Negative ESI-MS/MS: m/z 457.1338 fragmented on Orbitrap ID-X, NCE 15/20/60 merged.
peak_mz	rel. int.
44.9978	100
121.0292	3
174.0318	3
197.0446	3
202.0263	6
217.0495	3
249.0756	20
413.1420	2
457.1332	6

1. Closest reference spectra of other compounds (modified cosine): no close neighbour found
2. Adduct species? [M+HCOO]-
3. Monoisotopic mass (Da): 412.1369
4. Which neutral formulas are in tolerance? C16H27ClF5O2P (-0.3 ppm), C19H24O10 (-3.3 ppm), C13H22F2N6O5S (+3.8 ppm), C10H26F2N6O5S2 (-4.4 ppm), C29H17FN2 (-4.8 ppm); 100 CHNOPSFCl formulas within 5 ppm
5. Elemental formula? C19H24O10
6. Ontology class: Organic oxygen compounds > Organooxygen compounds > Carbohydrates and carbohydrate conjugates
7. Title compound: Cnidioside B methyl ester
8. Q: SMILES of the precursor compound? COC(=O)CCc1cc2ccoc2c(OC)c1OC1OC(CO)C(O)C(O)C1O
